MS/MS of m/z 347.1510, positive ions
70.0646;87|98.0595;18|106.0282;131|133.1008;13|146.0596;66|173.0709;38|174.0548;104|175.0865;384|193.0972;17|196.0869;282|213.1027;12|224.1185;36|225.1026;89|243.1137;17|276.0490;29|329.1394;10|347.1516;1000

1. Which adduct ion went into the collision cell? [M+H]+
2. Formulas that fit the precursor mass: C11H20FN8O2P (+1.8 ppm), C20H18N4O2 (+2.2 ppm), C14H20F2N4O4 (-4.4 ppm); 37 CHNOPSFCl formulas within 5 ppm
3. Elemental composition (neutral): C20H18N4O2
4. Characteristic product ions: 70.0646 = pyrrolinium (proline/pyrrolidine immonium)
5. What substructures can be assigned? amide; benzene ring; pyridine; pyrrolidine
6. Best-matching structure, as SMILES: O=C(NC1CCN(C(=O)c2ccncc2)C1)c1ccc2ccccc2n1
7. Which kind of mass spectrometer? Orbitrap ID-X
8. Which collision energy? NCE 20
